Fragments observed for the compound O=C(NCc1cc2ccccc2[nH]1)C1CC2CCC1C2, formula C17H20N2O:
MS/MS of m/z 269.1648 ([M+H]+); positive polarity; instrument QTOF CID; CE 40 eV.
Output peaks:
91.0552	27
95.0862	85
103.0544	30
130.0659	999
199.1363	32
CCS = 166.4
